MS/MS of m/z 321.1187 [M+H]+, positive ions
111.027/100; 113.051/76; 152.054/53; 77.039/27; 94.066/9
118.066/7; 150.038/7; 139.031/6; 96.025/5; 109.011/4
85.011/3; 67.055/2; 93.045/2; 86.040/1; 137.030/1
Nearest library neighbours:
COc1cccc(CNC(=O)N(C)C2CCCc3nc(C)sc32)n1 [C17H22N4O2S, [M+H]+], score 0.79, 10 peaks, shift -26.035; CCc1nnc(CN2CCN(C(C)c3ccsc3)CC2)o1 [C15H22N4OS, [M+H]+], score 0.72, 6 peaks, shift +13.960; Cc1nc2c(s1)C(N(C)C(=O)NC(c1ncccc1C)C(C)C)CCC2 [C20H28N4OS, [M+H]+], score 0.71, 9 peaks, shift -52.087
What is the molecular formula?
C15H17FN4OS
Which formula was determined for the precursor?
C15H18FN4OS+
Top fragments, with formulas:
139.031 C6H4FN2O+; 113.051 C5H6FN2+; 109.011 C6H5S+; 96.025 C5H3FN+
Write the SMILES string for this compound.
Cc1nc2c(s1)C(N(C)C(=O)Nc1ccncc1F)CCC2
Putative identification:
1-(3-fluoropyridin-4-yl)-3-methyl-3-(2-methyl-4,5,6,7-tetrahydro-1,3-benzothiazol-7-yl)urea
Instrument:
Bruker timsTOF Pro 2
Which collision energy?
60 eV
Collision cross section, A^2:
171.9
